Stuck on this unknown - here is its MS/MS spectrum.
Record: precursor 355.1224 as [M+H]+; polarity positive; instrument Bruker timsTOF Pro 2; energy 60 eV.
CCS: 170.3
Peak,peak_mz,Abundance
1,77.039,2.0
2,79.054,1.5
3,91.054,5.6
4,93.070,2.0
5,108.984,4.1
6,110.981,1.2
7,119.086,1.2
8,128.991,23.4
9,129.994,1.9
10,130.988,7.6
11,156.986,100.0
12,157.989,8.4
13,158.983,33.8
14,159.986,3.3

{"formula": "C17H20ClFN2O3", "smiles": "C1CN(C(=O)c2c(F)cccc2Cl)CCC1C1CCC(C(N)=O)O1"}
